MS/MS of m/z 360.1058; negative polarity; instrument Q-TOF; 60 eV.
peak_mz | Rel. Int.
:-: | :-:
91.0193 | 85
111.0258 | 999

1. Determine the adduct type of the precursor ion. [M-H]-
2. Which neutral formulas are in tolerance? C14H15N7O5 (-1.1 ppm), C19H17F2NO4 (+1.4 ppm), C16H25Cl2N3S (-4.3 ppm), C19H21Cl2N3 (+5.0 ppm), C10H19N9O2S2 (+7.7 ppm); 89 CHNOPSFCl formulas within 10 ppm
3. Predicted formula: C19H17F2NO4
4. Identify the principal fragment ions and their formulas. 91.0193 C6H3O-
5. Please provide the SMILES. O=C(O)c1ccc(C(=O)N2CCC(Oc3ccc(F)cc3)CC2)c(F)c1
